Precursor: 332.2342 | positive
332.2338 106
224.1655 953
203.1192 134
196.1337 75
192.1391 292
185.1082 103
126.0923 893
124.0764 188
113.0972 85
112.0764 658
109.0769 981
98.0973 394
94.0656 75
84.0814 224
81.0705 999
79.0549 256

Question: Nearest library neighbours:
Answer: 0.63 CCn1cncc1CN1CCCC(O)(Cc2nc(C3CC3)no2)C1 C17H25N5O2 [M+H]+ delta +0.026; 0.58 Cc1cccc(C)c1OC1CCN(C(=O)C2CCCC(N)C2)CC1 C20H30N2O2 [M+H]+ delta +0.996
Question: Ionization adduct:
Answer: [M+H]+
Question: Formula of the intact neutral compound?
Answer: C19H29N3O2
Question: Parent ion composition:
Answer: C19H30N3O2+
Question: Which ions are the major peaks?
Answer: 224.1655 C13H22NO2+, 109.0769 C6H9N2+, 81.0705 C6H9+
Question: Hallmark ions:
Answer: 84.0814 = tetrahydropyridinium (piperidine type)
Question: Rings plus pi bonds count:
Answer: 7
Question: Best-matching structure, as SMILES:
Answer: COCC1(CN2CCC(C(=O)Nc3cccc(C)n3)CC2)CCC1
Question: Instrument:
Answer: Bruker timsTOF Pro 2
Question: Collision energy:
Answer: 40 eV
Question: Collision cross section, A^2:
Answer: 184.3
